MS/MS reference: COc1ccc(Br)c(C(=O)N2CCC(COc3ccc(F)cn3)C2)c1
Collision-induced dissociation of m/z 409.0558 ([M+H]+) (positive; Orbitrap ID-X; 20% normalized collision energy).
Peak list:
strong (>30%): 212.9545 409.0554
medium (5-30%): 179.0978 296.0281
